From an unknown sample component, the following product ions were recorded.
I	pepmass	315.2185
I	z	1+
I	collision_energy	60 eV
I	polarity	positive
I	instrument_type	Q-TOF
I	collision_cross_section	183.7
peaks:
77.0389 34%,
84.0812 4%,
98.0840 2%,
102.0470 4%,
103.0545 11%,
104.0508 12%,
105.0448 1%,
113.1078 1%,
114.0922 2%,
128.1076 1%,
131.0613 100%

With [M+H]+ as the ion type, we get M = 315.2185 - 1.0073 = 314.2112.
Q: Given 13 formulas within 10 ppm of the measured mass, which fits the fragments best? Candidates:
C18H26N4O +1.8 ppm, 100%
C15H27FN4O2 -1.8 ppm, 35%
C11H23FN10 +6.7 ppm, 42%
Fragment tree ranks C18H26N4O first (+1.8 ppm, RDBE 8).
Product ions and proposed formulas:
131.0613 C8H7N2+, loss of C10H20N2O
84.0812 C5H10N+, loss of C13H17N3O
77.0389 C6H5+, loss of C12H22N4O; phenyl
With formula C18H26N4O, the structure that explains the spectrum is [nH]1ncc2ccc(CN3CCN(C4CCOCC4)CC3C)cc12.
